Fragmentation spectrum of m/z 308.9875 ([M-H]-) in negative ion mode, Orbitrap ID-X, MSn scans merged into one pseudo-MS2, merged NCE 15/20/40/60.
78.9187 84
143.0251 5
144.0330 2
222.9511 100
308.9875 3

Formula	C12H11BrN2O3
Groups	carboxylic acid, benzene ring, pyrimidine, aryl bromide
Smiles	CC(Cn1cnc2ccc(Br)cc2c1=O)C(=O)O
Name	3-(6-Bromo-4-oxoquinazolin-3(4H)-yl)-2-methylpropanoic acid
